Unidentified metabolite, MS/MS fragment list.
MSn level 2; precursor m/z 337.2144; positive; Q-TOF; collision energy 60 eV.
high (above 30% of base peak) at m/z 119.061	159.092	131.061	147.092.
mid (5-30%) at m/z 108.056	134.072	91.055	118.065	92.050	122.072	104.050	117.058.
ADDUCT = [M+H]+
FORMULA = C19H24N6
GROUPS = secondary amine; aniline nitrogen; benzene ring; piperidine; imidazole; pyrimidine
NAME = N-[(1-ethyl-1H-1,3-benzodiazol-2-yl)methyl]-1-(pyrimidin-2-yl)piperidin-4-amine
SMILES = CCn1c(CNC2CCN(c3ncccn3)CC2)nc2ccccc21
